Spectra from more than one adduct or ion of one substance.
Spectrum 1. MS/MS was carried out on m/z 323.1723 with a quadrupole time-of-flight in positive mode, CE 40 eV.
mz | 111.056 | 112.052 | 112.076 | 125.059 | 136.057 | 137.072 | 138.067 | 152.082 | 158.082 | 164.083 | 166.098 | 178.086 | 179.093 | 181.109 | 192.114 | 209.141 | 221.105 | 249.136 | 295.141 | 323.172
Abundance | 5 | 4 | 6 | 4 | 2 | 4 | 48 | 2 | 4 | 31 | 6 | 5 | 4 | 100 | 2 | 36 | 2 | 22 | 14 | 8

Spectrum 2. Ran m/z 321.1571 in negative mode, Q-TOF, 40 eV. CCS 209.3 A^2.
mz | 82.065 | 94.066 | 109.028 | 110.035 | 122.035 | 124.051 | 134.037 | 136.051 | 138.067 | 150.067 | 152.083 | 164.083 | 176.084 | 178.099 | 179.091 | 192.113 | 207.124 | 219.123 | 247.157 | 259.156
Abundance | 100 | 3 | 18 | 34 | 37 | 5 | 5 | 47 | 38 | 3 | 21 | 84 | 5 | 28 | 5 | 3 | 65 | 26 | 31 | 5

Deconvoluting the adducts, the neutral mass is 322.1650 from 323.1723 as [M+H]+, 322.1644 from 321.1571 as [M-H]-.
1. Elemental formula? C15H22N4O4
2. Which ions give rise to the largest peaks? from the [M-H]- precursor, 207.124 C10H15N4O-, 164.083 C8H10N3O-, 138.067 C6H8N3O-, 136.051 C6H6N3O-, 82.065 C5H8N-
3. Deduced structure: CCOc1cc(N2CCN(C3(C(=O)O)CCOC3)CC2)ncn1
